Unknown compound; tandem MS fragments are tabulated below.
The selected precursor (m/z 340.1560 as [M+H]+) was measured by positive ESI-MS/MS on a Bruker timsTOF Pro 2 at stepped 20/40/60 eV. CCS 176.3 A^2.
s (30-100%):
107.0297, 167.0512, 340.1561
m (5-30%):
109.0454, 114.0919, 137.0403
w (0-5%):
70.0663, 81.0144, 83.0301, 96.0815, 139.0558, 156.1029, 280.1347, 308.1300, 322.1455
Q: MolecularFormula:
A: C17H22FNO5
Q: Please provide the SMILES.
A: COCc1cc(C(=O)N(CCC(=O)O)CC2CCCO2)ccc1F
Q: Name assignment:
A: 3-{1-[4-fluoro-3-(methoxymethyl)phenyl]-N-[(oxolan-2-yl)methyl]formamido}propanoic acid
